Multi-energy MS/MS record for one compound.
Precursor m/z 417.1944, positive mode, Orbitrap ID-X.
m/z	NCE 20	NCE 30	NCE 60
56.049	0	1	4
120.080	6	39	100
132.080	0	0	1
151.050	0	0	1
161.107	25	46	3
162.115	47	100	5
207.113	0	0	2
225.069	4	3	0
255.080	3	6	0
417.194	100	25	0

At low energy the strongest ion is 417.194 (C21H29N4O3S+), but at high energy 120.080 (C8H10N+) outgrows it.
adduct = [M+H]+
fragments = 162.115 C10H14N2+, 161.107 C10H13N2+, 120.080 C8H10N+
formula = C21H28N4O3S
name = 2-(2-METHYLPROPYL)-7-[(4-PHENYLPIPERAZIN-1-YL)SULFONYL]-1H,2H,3H,4H-PYRROLO[1,2-A]PYRAZIN-1-ONE
smiles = CC(C)CN1CCn2cc(S(=O)(=O)N3CCN(c4ccccc4)CC3)cc2C1=O
